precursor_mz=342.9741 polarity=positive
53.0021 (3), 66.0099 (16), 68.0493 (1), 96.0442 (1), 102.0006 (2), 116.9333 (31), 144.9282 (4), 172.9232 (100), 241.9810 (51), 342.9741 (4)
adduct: [M+H]+
formula: C12H11BrN2O3S
fragments: 241.9810 C9H9BrNO2+, 172.9232 C5H2BrO2+, 144.9282 C4H2BrO+, 116.9333 C3H2Br+, 66.0099 C4H2O+, 53.0021 C3HO+
smiles: O=C(c1ccc(Br)o1)N1CCC(Oc2nccs2)C1
instrument: Orbitrap ID-X, MSn scans merged into one pseudo-MS2
collision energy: NCE 15/20/40/60 merged
